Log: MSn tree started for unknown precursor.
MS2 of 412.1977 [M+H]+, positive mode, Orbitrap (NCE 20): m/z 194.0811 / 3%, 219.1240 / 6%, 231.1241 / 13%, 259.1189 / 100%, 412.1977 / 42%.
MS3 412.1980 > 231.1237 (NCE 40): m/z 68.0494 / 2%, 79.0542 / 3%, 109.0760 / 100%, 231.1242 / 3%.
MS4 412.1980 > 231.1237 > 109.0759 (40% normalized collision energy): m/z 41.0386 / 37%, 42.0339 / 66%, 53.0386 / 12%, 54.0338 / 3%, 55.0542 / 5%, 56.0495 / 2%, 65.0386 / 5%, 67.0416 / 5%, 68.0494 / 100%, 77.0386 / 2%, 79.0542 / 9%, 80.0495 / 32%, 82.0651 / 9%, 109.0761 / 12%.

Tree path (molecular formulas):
C21H26N5O4+ -(C9H11NO3)-> C12H15N4O+ -(C6H6N2O)-> C6H9N2+
1. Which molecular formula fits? C21H25N5O4
2. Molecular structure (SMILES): COc1ccc(NC(=O)Cn2c(-n3nc(C)cc3C)nc(C)c(C)c2=O)c(OC)c1
